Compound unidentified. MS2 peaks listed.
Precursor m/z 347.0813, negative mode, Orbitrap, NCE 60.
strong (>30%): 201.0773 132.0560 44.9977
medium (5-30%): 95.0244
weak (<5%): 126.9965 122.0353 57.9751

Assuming [M+HCOO]-, what neutral mass results? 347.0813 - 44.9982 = 302.0831 Da.
Of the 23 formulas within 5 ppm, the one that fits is C14H14N4O2S (-2.2 ppm, RDBE 10).
With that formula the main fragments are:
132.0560 C7H6N3-, loss of C8H9NO4S
126.9965 C4H3N2OS-, loss of C11H12N2O3
95.0244 C4H3N2O-, loss of C11H12N2O3S
Spectrum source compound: c1cncc(CNC(=O)CC2CSc3nccc(=O)n32)c1, C14H14N4O2S.
